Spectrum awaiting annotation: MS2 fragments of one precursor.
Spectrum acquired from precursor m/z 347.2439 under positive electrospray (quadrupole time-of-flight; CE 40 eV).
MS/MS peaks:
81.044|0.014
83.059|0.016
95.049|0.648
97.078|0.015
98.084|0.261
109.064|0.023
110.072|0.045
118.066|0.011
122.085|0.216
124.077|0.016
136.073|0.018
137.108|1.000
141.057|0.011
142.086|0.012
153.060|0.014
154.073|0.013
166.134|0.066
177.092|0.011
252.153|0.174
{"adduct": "[M+H]+", "formula": "C19H30N4O2", "smiles": "c1(C(CNCc2c[nH]nc2C(C)(C)C)N2CCOCC2)ccc(C)o1", "name": "[(3-tert-butyl-1H-pyrazol-4-yl)methyl][2-(5-methylfuran-2-yl)-2-(morpholin-4-yl)ethyl]amine"}
